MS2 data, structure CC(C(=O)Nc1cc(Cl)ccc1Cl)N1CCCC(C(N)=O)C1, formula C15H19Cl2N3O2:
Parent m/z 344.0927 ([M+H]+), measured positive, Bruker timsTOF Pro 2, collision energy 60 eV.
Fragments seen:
peak_list:
  110.0970: 100  # C7H12N+
  155.1188: 28  # C8H15N2O+
  138.0921: 20  # C8H12NO+
  82.0653: 16  # C5H8N+
  94.0655: 8  # C6H8N+
  112.0761: 7  # C6H10NO+
  108.0817: 6  # C7H10N+
  84.0810: 6  # C5H10N+
  70.0655: 5  # C4H8N+
  96.0808: 5  # C6H10N+
  98.0607: 4  # C5H8NO+
  68.0498: 3  # C4H6N+
  81.0704: 2  # C6H9+
  67.0547: 2  # C5H7+
  98.0964: 2  # C6H12N+
Ion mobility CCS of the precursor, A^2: 181.6
